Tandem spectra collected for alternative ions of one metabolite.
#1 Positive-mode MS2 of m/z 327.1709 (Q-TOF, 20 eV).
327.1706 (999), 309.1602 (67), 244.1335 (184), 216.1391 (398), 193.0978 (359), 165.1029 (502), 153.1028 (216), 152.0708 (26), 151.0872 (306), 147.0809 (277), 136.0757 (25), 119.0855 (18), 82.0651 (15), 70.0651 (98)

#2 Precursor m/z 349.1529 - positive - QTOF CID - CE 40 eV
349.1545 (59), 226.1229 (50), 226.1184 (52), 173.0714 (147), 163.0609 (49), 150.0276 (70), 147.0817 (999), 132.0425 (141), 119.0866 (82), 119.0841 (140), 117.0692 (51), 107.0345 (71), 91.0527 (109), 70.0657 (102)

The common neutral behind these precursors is 326.1636 from 327.1709 as [M+H]+, 326.1637 from 349.1529 as [M+Na]+.
Give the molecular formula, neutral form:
C19H22N2O3
What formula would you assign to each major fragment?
from the [M+H]+ precursor, 216.1391 C14H18NO+; 193.0978 C10H13N2O2+; 165.1029 C9H13N2O+; 151.0872 C8H11N2O+; 147.0809 C10H11O+
What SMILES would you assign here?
O=C(COc1ccc2c(c1)CCC2)N1CCCC1c1cc(C)on1
